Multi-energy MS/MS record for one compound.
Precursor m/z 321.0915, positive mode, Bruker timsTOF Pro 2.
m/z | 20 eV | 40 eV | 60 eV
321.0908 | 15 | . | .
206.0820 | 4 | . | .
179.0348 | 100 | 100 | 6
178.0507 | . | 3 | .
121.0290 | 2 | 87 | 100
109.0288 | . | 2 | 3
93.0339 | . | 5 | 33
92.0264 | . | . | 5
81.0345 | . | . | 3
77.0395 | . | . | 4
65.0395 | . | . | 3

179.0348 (C9H7O4+) rules the low-energy spectrum, and 121.0290 (C7H5O2+) rules the high-energy one.
Fragmented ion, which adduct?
[M+H]+
Provide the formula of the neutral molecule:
C15H16N2O4S
Structure, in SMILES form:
CCN(C(=O)c1ccc(OCC(=O)O)cc1)c1nc(C)cs1
